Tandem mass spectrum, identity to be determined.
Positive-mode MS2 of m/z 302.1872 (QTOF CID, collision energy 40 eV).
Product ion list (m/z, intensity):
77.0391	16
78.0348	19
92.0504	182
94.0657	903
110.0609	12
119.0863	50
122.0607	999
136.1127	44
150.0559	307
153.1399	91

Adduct [M+H]+ -> M = 302.1872 - 1.0073 = 301.1799 Da
My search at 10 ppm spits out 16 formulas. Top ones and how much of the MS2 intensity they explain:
C14H24FN3O3 -0.8 ppm, 88%
C17H23N3O2 +3.0 ppm, 99%
C10H20FN9O +8.1 ppm, 88%
Most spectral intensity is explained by C17H23N3O2; it sits at +3.0 ppm with RDBE 8.
Proposed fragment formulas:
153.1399 C9H17N2+, loss of C8H7NO2
122.0607 C7H8NO+, loss of C10H16N2O
94.0657 C6H8N+, loss of C11H16N2O2
92.0504 C6H6N+, loss of C11H18N2O2
Fragment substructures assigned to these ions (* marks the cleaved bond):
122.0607 *Cn1ccc(C)cc1=O
Solution: 1-{[3-(3,5-dimethylcyclohexyl)-1,2,4-oxadiazol-5-yl]methyl}-4-methyl-1,2-dihydropyridin-2-one (C17H23N3O2), SMILES Cc1ccn(Cc2nc(C3CC(C)CC(C)C3)no2)c(=O)c1.
Heads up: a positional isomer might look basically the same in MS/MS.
